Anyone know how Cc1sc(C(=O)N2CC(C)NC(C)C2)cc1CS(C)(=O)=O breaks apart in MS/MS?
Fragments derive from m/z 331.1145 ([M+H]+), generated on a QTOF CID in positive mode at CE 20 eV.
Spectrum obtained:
331.115; 67 C14H23N2O3S2+
314.090; 2 C14H20NO3S2+
274.058; 10 C11H16NO3S2+
251.122; 17 C13H19N2OS+
217.000; 100 C8H9O3S2+
Ion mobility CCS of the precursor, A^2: 177.8
